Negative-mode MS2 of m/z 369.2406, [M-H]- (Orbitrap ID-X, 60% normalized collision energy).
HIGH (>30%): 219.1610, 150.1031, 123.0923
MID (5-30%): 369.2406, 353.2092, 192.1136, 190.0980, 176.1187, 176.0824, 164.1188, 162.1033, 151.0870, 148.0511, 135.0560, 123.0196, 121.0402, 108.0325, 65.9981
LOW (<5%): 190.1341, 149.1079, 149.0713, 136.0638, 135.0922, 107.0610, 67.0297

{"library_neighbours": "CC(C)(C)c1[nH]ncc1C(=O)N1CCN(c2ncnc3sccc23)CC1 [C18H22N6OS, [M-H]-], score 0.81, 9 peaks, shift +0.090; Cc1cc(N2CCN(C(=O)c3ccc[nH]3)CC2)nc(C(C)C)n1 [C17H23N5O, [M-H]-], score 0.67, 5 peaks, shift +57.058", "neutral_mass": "370.2481", "candidate_formulas": "C20H30N6O (-0.6 ppm), C12H32ClFN10 (-1.4 ppm), C19H34N2O5 (+3.0 ppm), C17H36F2N2O2S (+3.6 ppm), C19H34F4O2 (-4.4 ppm); 13 CHNOPSFCl formulas within 5 ppm", "formula": "C20H30N6O", "rdbe": "9", "groups": "amide, piperazine, pyrazole, pyrimidine", "smiles": "Cc1cc(N2CCN(C(=O)c3cn[nH]c3C(C)(C)C)CC2)nc(C(C)C)n1", "name": "4-[4-(3-tert-butyl-1H-pyrazole-4-carbonyl)piperazin-1-yl]-6-methyl-2-(propan-2-yl)pyrimidine"}
